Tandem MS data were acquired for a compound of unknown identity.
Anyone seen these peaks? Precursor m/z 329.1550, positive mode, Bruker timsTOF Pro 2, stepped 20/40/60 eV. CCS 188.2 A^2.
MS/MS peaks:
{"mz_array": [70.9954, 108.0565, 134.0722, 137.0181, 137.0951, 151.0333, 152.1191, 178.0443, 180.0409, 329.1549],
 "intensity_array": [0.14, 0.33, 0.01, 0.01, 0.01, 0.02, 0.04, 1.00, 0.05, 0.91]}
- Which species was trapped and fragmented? [M+H]+
- Neutral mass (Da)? 328.1470
- What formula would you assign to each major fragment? 178.0443 C8H8N3S+; 152.1191 C8H14N3+; 108.0565 C5H6N3+
- Which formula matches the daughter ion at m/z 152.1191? C8H14N3+
- Determine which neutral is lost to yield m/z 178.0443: C8H13N3
- Proposed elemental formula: C16H20N6S
- SMILES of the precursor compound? Cn1ccc(-c2nc(CNc3ccnc(C(C)(C)C)n3)cs2)n1
- Which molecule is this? 2-tert-butyl-N-{[2-(1-methyl-1H-pyrazol-3-yl)-1,3-thiazol-4-yl]methyl}pyrimidin-4-amine
